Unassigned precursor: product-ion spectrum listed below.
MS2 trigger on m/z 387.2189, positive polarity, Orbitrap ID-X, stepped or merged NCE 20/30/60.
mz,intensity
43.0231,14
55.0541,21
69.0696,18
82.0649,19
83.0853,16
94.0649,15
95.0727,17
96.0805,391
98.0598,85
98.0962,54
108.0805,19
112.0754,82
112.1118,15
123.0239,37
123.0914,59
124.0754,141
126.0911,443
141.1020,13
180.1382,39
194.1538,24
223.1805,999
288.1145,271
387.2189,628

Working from [M+H]+: M = 387.2189 - 1.0073 = 386.2116 Da.
Mass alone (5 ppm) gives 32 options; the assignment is C21H27FN4O2, error -0.5 ppm, RDBE 10.
MS2 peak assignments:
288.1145 C15H15FN3O2+, loss of C6H13N
223.1805 C13H23N2O+, loss of C8H5FN2O
126.0911 C7H12NO+, loss of C14H16FN3O
124.0754 C7H10NO+, loss of C14H18FN3O
123.0914 C7H11N2+, loss of C14H17FN2O2
112.0754 C6H10NO+, loss of C15H18FN3O
98.0962 C6H12N+, loss of C15H16FN3O2
98.0598 C5H8NO+, loss of C16H20FN3O
96.0805 C6H10N+, loss of C15H18FN3O2
Verdict: N-cyclohexyl-1-{[5-(4-fluorophenyl)-1,2,4-oxadiazol-3-yl]methyl}piperidine-4-carboxamide, formula C21H27FN4O2, SMILES C1CC(C(=O)NC2CCCCC2)CCN1Cc1noc(-c2ccc(F)cc2)n1.
